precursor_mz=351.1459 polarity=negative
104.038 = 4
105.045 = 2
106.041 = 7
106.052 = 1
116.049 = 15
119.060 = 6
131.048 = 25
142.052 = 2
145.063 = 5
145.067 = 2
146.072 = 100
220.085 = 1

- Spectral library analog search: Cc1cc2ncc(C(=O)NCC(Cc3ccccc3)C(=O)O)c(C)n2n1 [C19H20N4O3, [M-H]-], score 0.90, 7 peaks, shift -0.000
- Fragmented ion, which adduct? [M-H]-
- Candidate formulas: C19H20N4O3 (-1.0 ppm), C12H26ClN6O2P (-3.3 ppm), C15H24N6S2 (+7.9 ppm); 60 CHNOPSFCl formulas within 10 ppm
- Identify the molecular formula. C19H20N4O3
- Which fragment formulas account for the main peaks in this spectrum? 146.072 C8H8N3-; 116.049 C8H6N-
- Moieties: carboxylic acid; amide; benzene ring; pyrazole; pyrimidine
- Canonical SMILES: Cc1cc2ncc(C(=O)NC(c3ccccc3)C(C)C(=O)O)c(C)n2n1
- MS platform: Bruker timsTOF Pro 2
- CE: 60 eV
- Collision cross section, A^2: 190.8
